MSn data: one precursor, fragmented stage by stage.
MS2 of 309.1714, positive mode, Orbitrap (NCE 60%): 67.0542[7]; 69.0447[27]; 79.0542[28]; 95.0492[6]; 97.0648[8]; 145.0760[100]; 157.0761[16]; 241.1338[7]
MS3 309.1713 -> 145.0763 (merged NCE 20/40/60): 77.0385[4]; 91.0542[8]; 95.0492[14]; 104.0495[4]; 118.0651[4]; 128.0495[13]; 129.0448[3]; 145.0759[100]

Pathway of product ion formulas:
C18H21N4O+ -(C9H12N2O)-> C9H9N2+
adduct	[M+H]+
formula	C18H20N4O
name	rac-(1R,2R)-4-[(1H-pyrazol-1-yl)methyl]-2-[(quinolin-4-yl)amino]cyclopentan-1-ol
smiles	OC1CC(Cn2cccn2)CC1Nc1ccnc2ccccc12
